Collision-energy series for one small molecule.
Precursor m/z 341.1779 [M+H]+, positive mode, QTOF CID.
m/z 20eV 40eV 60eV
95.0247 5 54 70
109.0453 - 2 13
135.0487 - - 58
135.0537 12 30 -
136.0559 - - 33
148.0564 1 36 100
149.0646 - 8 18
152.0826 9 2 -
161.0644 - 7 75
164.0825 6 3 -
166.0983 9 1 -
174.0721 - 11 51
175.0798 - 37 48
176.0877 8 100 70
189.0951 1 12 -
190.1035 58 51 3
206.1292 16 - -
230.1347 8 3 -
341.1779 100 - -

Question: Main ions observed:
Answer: 206.1292 C11H16N3O+, 190.1035 C12H13FN+, 189.0951 C12H12FN+, 176.0877 C11H11FN+, 175.0798 C11H10FN+, 174.0721 C11H9FN+, 161.0644 C10H8FN+, 136.0559 C8H7FN+
Question: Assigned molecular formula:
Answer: C19H21FN4O
Question: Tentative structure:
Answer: c1cc(C(=O)NCC(C)(C)c2c[nH]c3cc(F)ccc23)n(C2CC2)n1
